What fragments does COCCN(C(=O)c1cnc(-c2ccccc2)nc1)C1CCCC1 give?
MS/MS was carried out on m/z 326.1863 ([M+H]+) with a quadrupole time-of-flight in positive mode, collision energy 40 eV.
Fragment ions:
82.0287:26 96.0445:2 104.0497:4 110.0966:10 123.0560:4 128.0502:7 142.0656:6 142.1232:33 155.0610:20 157.0760:3 183.0559:100 185.0715:26 226.0980:17 258.1239:7
Collision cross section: 183.8
